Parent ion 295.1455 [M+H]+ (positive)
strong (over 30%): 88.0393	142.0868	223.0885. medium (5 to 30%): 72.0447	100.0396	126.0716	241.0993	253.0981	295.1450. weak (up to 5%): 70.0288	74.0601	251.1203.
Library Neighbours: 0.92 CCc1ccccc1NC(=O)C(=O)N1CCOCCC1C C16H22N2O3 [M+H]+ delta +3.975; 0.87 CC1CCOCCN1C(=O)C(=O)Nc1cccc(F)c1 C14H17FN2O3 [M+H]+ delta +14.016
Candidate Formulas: C15H19FN2O3 (+0.9 ppm), C13H21F3N2S (+1.6 ppm), C13H18F4N2O (+9.2 ppm); 26 CHNOPSFCl formulas within 10 ppm
Formula: C15H19FN2O3
Smiles: CC1CCOCCN1C(=O)C(=O)Nc1cccc(C)c1F
Instrument: Bruker timsTOF Pro 2
Collision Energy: 20 eV
Ccs: 165.4
